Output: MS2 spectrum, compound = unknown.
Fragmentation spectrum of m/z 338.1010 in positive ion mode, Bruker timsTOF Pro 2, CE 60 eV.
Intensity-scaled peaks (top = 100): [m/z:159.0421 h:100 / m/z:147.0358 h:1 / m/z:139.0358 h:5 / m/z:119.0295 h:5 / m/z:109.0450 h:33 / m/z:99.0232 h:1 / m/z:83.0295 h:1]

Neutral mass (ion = [M+H]+): 338.1010 - 1.0073 = 337.0937 Da.
Elemental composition C17H14F3NO3 (+3.4 ppm, RDBE 10), picked from 81 formulas within 10 ppm.
Here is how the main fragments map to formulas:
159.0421 C8H6F3+, loss of C9H9NO3
139.0358 C8H5F2+, loss of C9H10FNO3
119.0295 C8H4F+, loss of C9H11F2NO3
109.0450 C7H6F+, loss of C10H9F2NO3
Which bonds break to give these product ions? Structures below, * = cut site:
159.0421 *Cc1cccc(C(F)(F)F)c1
Our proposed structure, O=C(OCc1cccc(C(F)(F)F)c1)c1cc2c([nH]c1=O)CCC2, matches the formula C17H14F3NO3.
